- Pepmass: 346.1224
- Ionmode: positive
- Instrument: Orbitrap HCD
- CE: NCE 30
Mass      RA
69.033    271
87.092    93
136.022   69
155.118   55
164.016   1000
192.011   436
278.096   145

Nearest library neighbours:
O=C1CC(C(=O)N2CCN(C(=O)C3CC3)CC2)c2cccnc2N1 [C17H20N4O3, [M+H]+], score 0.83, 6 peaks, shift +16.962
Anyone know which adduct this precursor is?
[M+H]+
Q: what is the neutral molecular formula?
C17H19N3O3S
Please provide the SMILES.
O=C(Cn1c(=O)sc2ccccc21)N1CCN(C(=O)C2CC2)CC1
